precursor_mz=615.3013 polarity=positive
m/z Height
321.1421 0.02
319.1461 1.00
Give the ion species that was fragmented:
[2M+Na]+
What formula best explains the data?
C15H24N2O2S
Instrument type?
Bruker timsTOF Pro 2
CE:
stepped 20/40/60 eV
Collision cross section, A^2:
241.7
